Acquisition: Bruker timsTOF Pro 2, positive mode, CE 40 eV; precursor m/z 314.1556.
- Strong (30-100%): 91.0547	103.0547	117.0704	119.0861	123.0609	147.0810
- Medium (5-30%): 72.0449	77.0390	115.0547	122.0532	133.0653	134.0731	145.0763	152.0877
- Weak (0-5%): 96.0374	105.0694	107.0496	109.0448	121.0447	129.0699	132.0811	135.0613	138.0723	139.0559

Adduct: [M+H]+
Diagnostic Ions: 91.0547 = benzyl/tropylium, 77.0390 = phenyl
Formula: C19H20FNO2
Rdbe: 10
Groups: amide, benzene ring, aryl fluoride
Smiles: C1CCc2ccc(OCC(=O)NCCc3cccc(F)c3)cc21
